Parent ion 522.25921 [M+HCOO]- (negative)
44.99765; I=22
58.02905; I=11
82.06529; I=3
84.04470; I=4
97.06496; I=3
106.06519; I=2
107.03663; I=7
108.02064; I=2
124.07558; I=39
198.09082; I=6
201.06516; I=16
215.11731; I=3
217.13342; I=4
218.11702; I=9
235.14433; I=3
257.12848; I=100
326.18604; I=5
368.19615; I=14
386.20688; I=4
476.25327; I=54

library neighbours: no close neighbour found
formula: C28H35N3O4
precursor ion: C29H36N3O6-
fragments: 368.19615 C21H26N3O3-, 218.11702 C13H16NO2-, 198.09082 C13H12NO-, 124.07558 C7H10NO-, 58.02905 C2H4NO-
class: Benzenoids > Benzene and substituted derivatives > Benzoic acids and derivatives
smiles: COc1ccc(C(=O)N(C2CCCC2)C2(C(=O)NCc3ccccc3)CCN(C(C)=O)CC2)cc1
name: 1-ACETYL-N-BENZYL-4-(N-CYCLOPENTYL4-METHOXYBENZAMIDO)PIPERIDINE-4-CARBOXAMIDE
instrument: Orbitrap ID-X
collision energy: stepped or merged NCE 15/20/60
